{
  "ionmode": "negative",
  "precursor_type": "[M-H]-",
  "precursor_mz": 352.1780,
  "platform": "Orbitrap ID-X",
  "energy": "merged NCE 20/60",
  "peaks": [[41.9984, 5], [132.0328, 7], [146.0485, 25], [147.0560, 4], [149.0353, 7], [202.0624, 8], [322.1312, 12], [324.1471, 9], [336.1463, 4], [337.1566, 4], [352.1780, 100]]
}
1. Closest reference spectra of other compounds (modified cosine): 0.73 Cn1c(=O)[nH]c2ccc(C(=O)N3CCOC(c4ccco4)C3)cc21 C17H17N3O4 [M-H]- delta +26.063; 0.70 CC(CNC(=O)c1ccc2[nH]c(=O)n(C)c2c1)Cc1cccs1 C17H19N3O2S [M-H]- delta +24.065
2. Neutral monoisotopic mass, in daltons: 353.1852
3. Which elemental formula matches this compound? C19H23N5O2
4. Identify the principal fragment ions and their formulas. 324.1471 C17H18N5O2-, 322.1312 C17H16N5O2-, 202.0624 C10H8N3O2-, 146.0485 C8H6N2O-, 132.0328 C7H4N2O-
5. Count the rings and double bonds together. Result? 11
6. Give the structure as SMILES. CCn1cc(C2CCN(C(=O)c3ccc4[nH]c(=O)n(C)c4c3)CC2)cn1
